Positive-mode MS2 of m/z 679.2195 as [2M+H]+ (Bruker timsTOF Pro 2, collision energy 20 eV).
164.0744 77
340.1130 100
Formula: C15H18FN3O3S
Precursor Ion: C30H37F2N6O6S2+
